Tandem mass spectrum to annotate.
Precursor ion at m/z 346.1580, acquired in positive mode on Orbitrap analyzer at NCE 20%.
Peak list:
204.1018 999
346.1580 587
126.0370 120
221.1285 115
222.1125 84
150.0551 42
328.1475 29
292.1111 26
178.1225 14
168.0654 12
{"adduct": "[M+H]+", "neutral_mass": "345.1511", "precursor_ion": "C18H24N3O2S+", "fragments": "221.1285 C12H17N2O2+; 204.1018 C12H14NO2+; 150.0551 C8H8NO2+; 126.0370 C6H8NS+", "formula": "C18H23N3O2S", "rdbe": "9", "groups": "amide; pyridine; thiazole", "smiles": "Cc1nc(CCNC(=O)c2c(C)cc(C)n(CC3CC3)c2=O)cs1"}
